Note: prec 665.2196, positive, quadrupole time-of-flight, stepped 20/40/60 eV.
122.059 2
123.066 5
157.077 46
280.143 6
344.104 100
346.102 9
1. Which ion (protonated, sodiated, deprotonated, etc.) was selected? [2M+Na]+
2. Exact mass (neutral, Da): 321.1147
3. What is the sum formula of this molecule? C15H19N3O3S
4. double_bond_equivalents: 8
5. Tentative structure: CC(C(=O)N(C)C)S(=O)(=O)Cc1ccc(-n2cccn2)cc1
